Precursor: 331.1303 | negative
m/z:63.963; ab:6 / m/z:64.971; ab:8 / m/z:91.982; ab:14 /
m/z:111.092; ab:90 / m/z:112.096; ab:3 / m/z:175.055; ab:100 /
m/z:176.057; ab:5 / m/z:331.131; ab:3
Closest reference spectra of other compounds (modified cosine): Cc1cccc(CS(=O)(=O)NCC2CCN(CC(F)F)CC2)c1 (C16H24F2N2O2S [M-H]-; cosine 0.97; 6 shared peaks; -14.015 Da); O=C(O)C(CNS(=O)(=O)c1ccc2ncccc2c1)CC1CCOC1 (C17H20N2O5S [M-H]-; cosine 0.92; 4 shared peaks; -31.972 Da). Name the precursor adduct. [M-H]-. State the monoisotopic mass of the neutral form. 332.1370. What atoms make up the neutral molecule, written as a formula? C15H22F2N2O2S. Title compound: N-{[1-(2,2-difluoroethyl)piperidin-4-yl]methyl}-1-phenylmethanesulfonamide. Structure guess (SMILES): O=S(=O)(Cc1ccccc1)NCC1CCN(CC(F)F)CC1. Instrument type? Bruker timsTOF Pro 2. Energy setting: 40 eV. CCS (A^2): 180.1.
